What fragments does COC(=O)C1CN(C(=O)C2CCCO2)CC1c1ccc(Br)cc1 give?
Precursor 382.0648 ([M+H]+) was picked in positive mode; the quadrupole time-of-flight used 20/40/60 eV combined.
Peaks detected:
strong (>30%): 382.066 [C17H21BrNO4+] 284.029 [C12H15BrNO2+]
medium (5-30%): 252.004 [C11H11BrNO+] 144.058 [C10H8O+] 128.063 [C10H8+] 71.050 [C4H7O+]
weak (<5%): 354.073 [C16H21BrNO3+] 116.062 [C9H8+]
